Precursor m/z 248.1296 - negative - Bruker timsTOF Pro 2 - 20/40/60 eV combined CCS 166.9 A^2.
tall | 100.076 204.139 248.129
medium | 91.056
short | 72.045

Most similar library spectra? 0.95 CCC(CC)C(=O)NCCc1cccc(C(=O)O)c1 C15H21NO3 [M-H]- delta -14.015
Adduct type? [M-H]-
Neutral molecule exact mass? 249.1365
Possible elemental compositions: C14H19NO3 (+1.5 ppm), C12H21F2NS (+2.4 ppm), C11H20FNO4 (-3.1 ppm), C9H20ClN5O (+5.0 ppm), C7H16FN7O2 (+7.7 ppm); 8 CHNOPSFCl formulas within 10 ppm
So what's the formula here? C14H19NO3
Which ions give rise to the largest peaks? 204.139 C13H18NO-, 100.076 C5H10NO-, 91.056 C7H7-, 72.045 C3H6NO-
Q: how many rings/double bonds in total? 6
Predicted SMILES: CCC(C)C(=O)NCCc1cccc(C(=O)O)c1
